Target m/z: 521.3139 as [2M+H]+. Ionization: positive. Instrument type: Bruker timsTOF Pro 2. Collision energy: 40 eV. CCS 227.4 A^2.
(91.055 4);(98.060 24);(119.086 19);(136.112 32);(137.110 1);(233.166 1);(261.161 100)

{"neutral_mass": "260.1525", "formula": "C15H20N2O2", "precursor_ion": "C30H41N4O4+", "groups": "amide, lactam, benzene ring", "smiles": "C(NC(=O)C1CCCC(=O)N1)C(C)c1ccccc1"}
